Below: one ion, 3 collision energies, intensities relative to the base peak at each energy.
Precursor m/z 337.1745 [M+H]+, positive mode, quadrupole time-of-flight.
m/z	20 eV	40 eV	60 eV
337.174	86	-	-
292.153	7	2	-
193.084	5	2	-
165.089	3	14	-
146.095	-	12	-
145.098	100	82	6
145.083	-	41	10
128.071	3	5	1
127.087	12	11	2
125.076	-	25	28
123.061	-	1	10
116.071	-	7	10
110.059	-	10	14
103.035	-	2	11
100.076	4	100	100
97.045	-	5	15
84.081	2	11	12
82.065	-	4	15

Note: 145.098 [C6H13N2O2+] is the top peak at low CE, replaced by 100.076 [C5H10NO+] once the energy is high.
What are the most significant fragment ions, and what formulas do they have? 165.089 C8H12F3+; 145.098 C6H13N2O2+; 145.083 C8H11F2+; 127.087 C6H11N2O+; 125.076 C8H10F+; 123.061 C8H8F+; 116.071 C5H10NO2+; 110.059 C6H8NO+
Elemental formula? C15H23F3N2O3
Enter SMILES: C1(CC(=O)N2CCCC(O)(C(N)=O)C2)CCC(C(F)(F)F)CC1
